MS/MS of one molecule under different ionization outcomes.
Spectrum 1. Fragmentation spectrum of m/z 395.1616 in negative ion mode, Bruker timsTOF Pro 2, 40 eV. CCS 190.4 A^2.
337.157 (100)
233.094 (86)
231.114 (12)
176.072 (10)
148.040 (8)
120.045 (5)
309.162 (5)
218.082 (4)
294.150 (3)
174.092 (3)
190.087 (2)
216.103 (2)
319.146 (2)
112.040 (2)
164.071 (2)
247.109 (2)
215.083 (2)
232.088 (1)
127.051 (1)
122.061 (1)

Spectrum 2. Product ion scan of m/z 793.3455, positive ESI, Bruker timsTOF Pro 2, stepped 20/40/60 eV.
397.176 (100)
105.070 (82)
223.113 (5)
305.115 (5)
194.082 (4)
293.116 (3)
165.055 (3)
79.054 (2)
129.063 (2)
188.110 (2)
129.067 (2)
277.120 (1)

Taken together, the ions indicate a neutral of 396.1689 from 395.1616 as [M-H]-; 396.1691 from 793.3455 as [2M+H]+.
Proposed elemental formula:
C22H24N2O5
Major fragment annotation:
from the [M-H]- precursor, 337.157 C20H21N2O3-, 233.094 C12H13N2O3-, 231.114 C13H15N2O2-, 176.072 C10H10NO2-, 148.040 C8H6NO2-
In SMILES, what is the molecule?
OC(=O)COc1cccc(CNC(=O)C2CCC(=O)N2Cc2ccc(C)cc2)c1
